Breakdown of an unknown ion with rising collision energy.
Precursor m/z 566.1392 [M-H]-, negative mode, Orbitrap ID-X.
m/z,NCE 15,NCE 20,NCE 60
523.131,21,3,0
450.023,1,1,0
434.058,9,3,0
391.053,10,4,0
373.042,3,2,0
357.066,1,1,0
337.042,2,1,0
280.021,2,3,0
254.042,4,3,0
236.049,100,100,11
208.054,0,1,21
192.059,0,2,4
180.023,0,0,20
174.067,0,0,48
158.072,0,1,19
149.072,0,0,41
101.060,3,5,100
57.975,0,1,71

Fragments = 523.131 C22H27N4O7S2-, 208.054 C9H10N3OS-, 180.023 C7H6N3OS-, 149.072 C8H9N2O-, 101.060 C5H9O2-, 57.975 CNS-
Formula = C23H29N5O8S2
Smiles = CCC=C(C(=O)NC1C(=O)N2C(C(=O)OCOC(=O)C(C)(C)C)=C(COC(N)=O)CSC12)c1csc(N)n1
Name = Cefcapene pivoxil
